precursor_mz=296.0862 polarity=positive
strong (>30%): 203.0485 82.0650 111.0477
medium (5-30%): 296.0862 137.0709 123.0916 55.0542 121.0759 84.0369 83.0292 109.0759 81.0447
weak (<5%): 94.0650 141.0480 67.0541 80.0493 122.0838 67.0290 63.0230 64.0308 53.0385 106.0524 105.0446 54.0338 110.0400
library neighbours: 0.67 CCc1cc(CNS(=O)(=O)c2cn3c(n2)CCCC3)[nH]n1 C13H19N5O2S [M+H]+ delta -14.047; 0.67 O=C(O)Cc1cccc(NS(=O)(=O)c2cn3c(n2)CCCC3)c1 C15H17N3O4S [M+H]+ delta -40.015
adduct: [M+H]+
formula: C13H14FN3O2S
fragments: 123.0916 C7H11N2+; 121.0759 C7H9N2+; 109.0759 C6H9N2+; 81.0447 C4H5N2+; 55.0542 C4H7+
rdbe: 8
smiles: c1(NS(=O)(=O)c2cn3c(n2)CCCC3)ccc(F)cc1
instrument: Orbitrap ID-X, MSn scans merged into one pseudo-MS2
collision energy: merged NCE 20/30/40/60
